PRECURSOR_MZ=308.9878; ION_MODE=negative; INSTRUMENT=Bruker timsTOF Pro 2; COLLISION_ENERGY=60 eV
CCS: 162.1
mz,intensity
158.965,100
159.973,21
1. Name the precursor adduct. [M-H]-
2. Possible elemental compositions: C10H12Cl2N2O3S (+1.6 ppm), C6H16ClN2O4PS2 (-8.7 ppm), C10H9Cl2FN2O4 (+8.8 ppm); 87 CHNOPSFCl formulas within 10 ppm
3. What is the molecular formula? C10H12Cl2N2O3S
4. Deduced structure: O=S(=O)(Nc1ccc(Cl)c(Cl)c1)N1CCOCC1
